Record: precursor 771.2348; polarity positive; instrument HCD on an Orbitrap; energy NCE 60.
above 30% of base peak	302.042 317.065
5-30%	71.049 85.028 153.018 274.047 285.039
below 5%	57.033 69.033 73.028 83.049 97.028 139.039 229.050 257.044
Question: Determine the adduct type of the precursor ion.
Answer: [M+H]+
Question: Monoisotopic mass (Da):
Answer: 770.2269
Question: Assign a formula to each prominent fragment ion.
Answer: 317.065 C16H13O7+, 302.042 C15H10O7+, 285.039 C15H9O6+, 85.028 C4H5O2+, 71.049 C4H7O+
Question: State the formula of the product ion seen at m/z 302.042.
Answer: C15H10O7+
Question: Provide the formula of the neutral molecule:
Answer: C34H42O20
Question: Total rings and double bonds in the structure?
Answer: 14
Question: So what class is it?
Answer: Flavonoid glycosides
Question: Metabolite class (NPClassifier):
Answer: Shikimates and Phenylpropanoids > Flavonoids > Flavonols
Question: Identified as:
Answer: Typhaneoside
Question: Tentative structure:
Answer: COc1cc(-c2oc3cc(O)cc(O)c3c(=O)c2OC2OC(COC3OC(C)C(O)C(O)C3O)C(O)C(O)C2OC2OC(C)C(O)C(O)C2O)ccc1O
